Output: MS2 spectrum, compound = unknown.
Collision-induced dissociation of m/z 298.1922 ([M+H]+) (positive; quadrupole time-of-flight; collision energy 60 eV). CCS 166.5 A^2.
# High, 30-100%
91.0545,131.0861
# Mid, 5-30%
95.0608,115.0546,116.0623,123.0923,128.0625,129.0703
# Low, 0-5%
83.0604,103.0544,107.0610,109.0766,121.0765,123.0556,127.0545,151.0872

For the [M+H]+ case the neutral comes to 298.1922 - 1.0073 = 297.1849 Da.
Note: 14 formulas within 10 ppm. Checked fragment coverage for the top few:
C15H24FN3O2 -1.1 ppm, 87%
C18H23N3O +2.7 ppm, 100%
C16H28NO2P -2.8 ppm, 69%
C11H20FN9 +7.9 ppm, 97%
C15H27N3OS -8.6 ppm, 84%
Fragment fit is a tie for C18H23N3O and C11H20FN9. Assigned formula C18H23N3O (+2.7 ppm, RDBE 9).
Annotated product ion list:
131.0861 C10H11+, loss of C8H13N3O
129.0703 C10H9+, loss of C8H15N3O
123.0923 C7H11N2+, loss of C11H13NO
116.0623 C9H8+, loss of C9H16N3O
115.0546 C9H7+, loss of C9H17N3O
95.0608 C5H7N2+, loss of C13H17NO
91.0545 C7H7+, loss of C11H17N3O; benzyl/tropylium
Putative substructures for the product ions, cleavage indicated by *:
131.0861 *C1CCc2ccccc2C1
129.0703 *C1CCc2ccccc2C1
116.0623 *CCc1ccccc1C*
115.0546 *CCc1ccccc1C*
Identified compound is (2S,3S)-2-(1-methyl-1H-imidazol-2-yl)-N-(1,2,3,4-tetrahydronaphthalen-2-yl)oxolan-3-amine; C18H23N3O; Cn1ccnc1C1OCCC1NC1CCc2ccccc2C1
